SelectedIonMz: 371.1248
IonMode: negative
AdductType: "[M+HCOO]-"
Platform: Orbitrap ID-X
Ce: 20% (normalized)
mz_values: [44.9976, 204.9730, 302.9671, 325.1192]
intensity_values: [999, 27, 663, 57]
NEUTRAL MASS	326.1267
FORMULA	C18H18N2O4
